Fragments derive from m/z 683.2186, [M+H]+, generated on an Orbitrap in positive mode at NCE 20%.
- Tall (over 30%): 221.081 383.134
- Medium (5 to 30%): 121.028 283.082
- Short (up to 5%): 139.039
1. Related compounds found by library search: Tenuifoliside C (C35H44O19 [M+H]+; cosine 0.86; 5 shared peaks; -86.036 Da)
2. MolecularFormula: C31H38O17
3. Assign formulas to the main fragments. 383.134 C18H23O9+; 283.082 C13H15O7+; 221.081 C12H13O4+; 121.028 C7H5O2+
4. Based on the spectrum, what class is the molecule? Cinnamic acids and derivatives / Hydroxycinnamic acids and derivatives
5. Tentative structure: COc1cc(C=CC(=O)OC2C(O)C(CO)OC2(CO)OC2OC(COC(=O)c3ccc(O)cc3)C(O)C(O)C2O)cc(OC)c1OC
6. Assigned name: Tenuifoliside A
7. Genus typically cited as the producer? Polygala
